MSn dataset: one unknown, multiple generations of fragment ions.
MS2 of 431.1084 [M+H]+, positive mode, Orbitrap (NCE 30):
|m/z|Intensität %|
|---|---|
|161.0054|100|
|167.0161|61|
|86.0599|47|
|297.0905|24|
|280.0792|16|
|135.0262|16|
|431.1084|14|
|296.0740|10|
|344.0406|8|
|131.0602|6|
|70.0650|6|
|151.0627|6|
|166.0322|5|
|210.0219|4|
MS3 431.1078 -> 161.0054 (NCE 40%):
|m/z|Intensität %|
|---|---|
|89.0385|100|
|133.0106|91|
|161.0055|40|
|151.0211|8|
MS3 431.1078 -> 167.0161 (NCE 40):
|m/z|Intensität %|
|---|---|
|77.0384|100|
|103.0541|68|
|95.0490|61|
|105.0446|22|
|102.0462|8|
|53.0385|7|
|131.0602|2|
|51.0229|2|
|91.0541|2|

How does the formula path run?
C21H23N2O4S2+ -(C12H18N2O3S)-> C9H5OS+
C21H23N2O4S2+ -(C13H16N2O2S)-> C8H7O2S+
{"formula": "C21H22N2O4S2", "smiles": "O=C(NCCc1ccc(S(=O)(=O)N2CCOCC2)cc1)c1cc2ccccc2s1", "name": "N-{2-[4-(morpholin-4-ylsulfonyl)phenyl]ethyl}-1-benzothiophene-2-carboxamide"}
